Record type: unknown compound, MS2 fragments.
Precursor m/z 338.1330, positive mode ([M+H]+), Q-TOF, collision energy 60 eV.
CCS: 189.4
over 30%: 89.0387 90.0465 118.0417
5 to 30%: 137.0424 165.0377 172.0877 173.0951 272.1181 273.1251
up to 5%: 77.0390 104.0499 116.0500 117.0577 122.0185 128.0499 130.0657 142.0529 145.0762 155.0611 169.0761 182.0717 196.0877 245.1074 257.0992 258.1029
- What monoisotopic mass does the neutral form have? 337.1249
- Fragment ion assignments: 172.0877 C10H10N3+, 90.0465 C7H6+, 89.0387 C7H5+
- Provide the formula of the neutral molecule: C19H19N3OS
- What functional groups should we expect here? amide, thioether, benzene ring, pyrazole
- Structure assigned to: N-(4-methyl-1-phenyl-1H-pyrazol-3-yl)-4-[(methylsulfanyl)methyl]benzamide
- Proposed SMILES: c1(C)cn(-c2ccccc2)nc1NC(=O)c1ccc(CSC)cc1
